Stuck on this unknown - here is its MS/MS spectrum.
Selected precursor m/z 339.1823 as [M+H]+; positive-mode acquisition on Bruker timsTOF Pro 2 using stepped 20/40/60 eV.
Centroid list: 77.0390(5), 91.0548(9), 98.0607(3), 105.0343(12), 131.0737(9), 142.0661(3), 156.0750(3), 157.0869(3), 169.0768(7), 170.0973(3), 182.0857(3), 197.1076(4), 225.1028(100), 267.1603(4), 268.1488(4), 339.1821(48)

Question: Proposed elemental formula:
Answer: C19H22N4O2
Question: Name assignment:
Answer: 1-[1-(4-methylphenyl)-1H,4H,5H,6H-cyclopenta[c]pyrazole-3-carbonyl]-1,4-diazepan-5-one
Question: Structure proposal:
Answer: Cc1ccc(-n2nc(C(=O)N3CCNC(=O)CC3)c3c2CCC3)cc1
